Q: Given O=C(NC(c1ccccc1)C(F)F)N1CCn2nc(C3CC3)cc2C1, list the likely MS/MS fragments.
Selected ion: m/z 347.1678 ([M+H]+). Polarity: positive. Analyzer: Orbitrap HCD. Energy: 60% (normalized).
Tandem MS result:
44.0493:8; 56.0492:54; 77.0383:9; 80.0492:6; 81.0444:12; 91.0539:46; 94.0649:5; 95.0489:48; 97.0758:13; 105.0445:10; 107.0602:12; 109.0758:37; 121.0758:100; 125.0708:6; 135.0916:44; 136.0869:5; 139.0865:30; 141.0509:11; 162.1026:5; 164.1183:38
